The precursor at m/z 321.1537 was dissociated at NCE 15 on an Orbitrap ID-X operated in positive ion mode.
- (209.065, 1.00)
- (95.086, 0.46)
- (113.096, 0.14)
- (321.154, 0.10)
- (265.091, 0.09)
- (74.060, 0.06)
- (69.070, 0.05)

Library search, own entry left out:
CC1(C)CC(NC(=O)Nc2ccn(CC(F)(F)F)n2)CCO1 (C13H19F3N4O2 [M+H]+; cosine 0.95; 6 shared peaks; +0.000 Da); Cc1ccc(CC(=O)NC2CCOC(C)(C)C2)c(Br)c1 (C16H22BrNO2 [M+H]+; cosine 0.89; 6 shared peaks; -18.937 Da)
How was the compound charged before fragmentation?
[M+H]+
Empirical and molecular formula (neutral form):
C13H19F3N4O2
Give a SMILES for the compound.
CC1(C)CC(NC(=O)Nc2cnn(CC(F)(F)F)c2)CCO1
